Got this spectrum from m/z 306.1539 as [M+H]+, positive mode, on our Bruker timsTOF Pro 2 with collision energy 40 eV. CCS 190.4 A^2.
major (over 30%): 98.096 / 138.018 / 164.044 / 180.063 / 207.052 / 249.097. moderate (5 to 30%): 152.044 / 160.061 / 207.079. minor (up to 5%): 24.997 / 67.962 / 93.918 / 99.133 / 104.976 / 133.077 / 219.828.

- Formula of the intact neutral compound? C12H18F3N5O
- Top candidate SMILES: C(=O)(NCC(n1cncn1)C(F)(F)F)C1CCNC1CC
